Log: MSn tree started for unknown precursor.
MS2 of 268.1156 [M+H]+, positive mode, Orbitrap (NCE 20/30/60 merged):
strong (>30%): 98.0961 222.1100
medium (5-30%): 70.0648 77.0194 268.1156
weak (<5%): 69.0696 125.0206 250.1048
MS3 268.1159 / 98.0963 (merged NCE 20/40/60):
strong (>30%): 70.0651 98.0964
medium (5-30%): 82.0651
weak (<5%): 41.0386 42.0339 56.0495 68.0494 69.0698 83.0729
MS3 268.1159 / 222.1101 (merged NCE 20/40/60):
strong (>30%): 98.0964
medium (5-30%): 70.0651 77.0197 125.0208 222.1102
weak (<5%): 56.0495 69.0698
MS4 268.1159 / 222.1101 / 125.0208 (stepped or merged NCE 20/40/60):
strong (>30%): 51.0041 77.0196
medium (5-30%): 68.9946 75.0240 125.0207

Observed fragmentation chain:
C11H17F3NO3+, minus C5H5F3O3 gives C6H12N+
C11H17F3NO3+, minus CH2O2 gives C10H15F3NO+, minus C6H11N gives C4H4F3O+
Determine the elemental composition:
C11H16F3NO3
Translate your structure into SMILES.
CC1(C(=O)O)CCCN(C(=O)CCC(F)(F)F)C1
